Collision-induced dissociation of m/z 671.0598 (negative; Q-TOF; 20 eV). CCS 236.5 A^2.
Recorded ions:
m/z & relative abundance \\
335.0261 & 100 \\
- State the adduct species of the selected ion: [2M-H]-
- Based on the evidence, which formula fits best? C15H13ClN2O3S
